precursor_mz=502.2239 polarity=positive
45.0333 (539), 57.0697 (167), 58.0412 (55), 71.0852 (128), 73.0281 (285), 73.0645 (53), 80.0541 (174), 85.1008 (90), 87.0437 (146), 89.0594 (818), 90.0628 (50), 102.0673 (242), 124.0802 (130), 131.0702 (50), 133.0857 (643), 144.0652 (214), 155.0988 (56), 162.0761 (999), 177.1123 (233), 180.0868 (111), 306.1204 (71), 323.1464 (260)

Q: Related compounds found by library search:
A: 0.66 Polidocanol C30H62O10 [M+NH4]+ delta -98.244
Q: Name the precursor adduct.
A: [M+H]+
Q: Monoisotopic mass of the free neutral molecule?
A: 501.2170
Q: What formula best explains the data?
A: C18H35N3O13
Q: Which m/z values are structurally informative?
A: 57.0697 = butyl cation
Q: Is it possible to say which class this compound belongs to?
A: Carbohydrates and carbohydrate conjugates
Q: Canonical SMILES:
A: NC1C(OC2C(CO)OC(OC3C(CO)OC(O)C(N)C3O)C(N)C2O)OC(CO)C(O)C1O
Q: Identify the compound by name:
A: D-Glucosaminide
Q: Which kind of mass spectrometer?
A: Orbitrap ID-X
Q: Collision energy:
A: 20% (normalized)
